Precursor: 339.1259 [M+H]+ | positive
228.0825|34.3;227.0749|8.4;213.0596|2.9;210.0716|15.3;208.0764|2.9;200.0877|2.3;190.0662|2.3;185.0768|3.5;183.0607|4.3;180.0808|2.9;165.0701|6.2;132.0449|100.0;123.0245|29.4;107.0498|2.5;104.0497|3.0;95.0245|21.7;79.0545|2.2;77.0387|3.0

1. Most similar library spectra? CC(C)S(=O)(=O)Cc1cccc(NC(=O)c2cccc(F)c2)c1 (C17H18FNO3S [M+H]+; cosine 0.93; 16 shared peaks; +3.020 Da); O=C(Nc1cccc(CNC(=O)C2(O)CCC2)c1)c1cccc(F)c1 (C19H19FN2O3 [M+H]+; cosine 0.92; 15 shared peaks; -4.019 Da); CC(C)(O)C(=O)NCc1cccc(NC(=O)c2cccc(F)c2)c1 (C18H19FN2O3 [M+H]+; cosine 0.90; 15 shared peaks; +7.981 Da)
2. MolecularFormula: C18H15FN4O2
3. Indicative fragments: 77.0387 = phenyl
4. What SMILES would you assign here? O=C(NCc1cccc(NC(=O)c2cccc(F)c2)c1)c1cn[nH]c1
5. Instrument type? Bruker timsTOF Pro 2
6. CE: 40 eV
7. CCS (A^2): 181.8
